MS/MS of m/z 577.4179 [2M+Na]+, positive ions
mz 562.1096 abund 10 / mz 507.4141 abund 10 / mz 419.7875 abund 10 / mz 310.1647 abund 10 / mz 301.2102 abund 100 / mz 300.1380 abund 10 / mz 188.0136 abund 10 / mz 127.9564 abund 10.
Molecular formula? C16H27N3O. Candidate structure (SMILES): CC(CCc1cccn1C)NC(=O)N(C)C(C)C1CC1. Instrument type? Bruker timsTOF Pro 2. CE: 20 eV.
